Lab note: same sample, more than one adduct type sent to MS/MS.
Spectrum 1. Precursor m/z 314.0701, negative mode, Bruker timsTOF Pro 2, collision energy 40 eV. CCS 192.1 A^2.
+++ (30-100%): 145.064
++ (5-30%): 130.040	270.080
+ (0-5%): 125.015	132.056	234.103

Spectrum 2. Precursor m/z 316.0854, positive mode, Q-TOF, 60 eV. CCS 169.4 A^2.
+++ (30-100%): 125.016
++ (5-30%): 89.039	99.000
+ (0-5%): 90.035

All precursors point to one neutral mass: 315.0774 from 314.0701 as [M-H]-, 315.0781 from 316.0854 as [M+H]+.
Q: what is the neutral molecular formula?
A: C16H14ClN3O2
Q: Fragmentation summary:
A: from the [M-H]- precursor, 270.080 C15H13ClN3-, 234.103 C15H12N3-, 130.040 C7H4N3-
Q: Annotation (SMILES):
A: O=C(O)c1cc(C)nc2c1c(C)nn2Cc1ccc(Cl)cc1
Q: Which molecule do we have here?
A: 1-[(4-chlorophenyl)methyl]-3,6-dimethyl-1H-pyrazolo[3,4-b]pyridine-4-carboxylic acid
